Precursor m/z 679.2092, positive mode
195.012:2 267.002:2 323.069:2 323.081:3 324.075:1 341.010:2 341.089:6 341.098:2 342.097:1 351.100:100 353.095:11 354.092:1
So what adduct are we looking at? [2M+Na]+. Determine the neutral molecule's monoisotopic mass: 328.1093. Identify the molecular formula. C14H20N2O5S. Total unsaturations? 6. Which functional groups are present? sulfone; urea; benzene ring; morpholine. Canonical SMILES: c1cc(S(C)(=O)=O)ccc1OCCNC(=O)N1CCOCC1. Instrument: Bruker timsTOF Pro 2. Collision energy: 20/40/60 eV combined. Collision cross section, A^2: 238.3.
